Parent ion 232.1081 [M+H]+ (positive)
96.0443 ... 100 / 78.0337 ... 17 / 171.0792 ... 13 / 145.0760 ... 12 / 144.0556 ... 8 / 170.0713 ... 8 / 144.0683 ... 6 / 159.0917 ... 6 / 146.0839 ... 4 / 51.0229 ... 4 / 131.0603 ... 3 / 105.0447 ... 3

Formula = C12H13N3O2
Smiles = CC(C)c1cc(C(=O)O)nn1-c1ccccn1
Instrument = Orbitrap ID-X
Collision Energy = NCE 60
